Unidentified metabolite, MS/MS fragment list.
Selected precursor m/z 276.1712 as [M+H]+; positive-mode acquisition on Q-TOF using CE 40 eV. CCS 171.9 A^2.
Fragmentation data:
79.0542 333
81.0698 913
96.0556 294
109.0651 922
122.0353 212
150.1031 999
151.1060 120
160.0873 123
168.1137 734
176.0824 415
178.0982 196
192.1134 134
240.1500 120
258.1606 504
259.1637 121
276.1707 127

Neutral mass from [M+H]+: 276.1712 - 1.0073 = 275.1639 Da.
How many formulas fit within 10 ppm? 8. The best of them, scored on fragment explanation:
C15H21N3O2 +2.0 ppm, 94%
C12H22FN3O3 -2.2 ppm, 52%
C8H18FN9O +7.6 ppm, 82%
Top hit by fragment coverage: C15H21N3O2 [+2.0 ppm, RDBE 7]
Breaking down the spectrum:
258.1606 C15H20N3O+, loss of water (H2O)
168.1137 C8H14N3O+, loss of C7H8O
150.1031 C8H12N3+, loss of C7H10O2
109.0651 C7H9O+, loss of C8H13N3O
81.0698 C6H9+, loss of C9H13N3O2
Give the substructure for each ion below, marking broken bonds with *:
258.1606 *CCCC(C*)c1cc(NC(=O)C2C3CCCC32)n[nH]1
168.1137 *Nc1cc(C2CCCOC2)[nH]n1
109.0651 *C(=O)C1C2CCCC21
81.0698 *C1C2CCCC12
Structure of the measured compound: N-[5-(oxan-3-yl)-1H-pyrazol-3-yl]bicyclo[3.1.0]hexane-6-carboxamide, C15H21N3O2, O=C(Nc1cc(C2CCCOC2)[nH]n1)C1C2CCCC21.
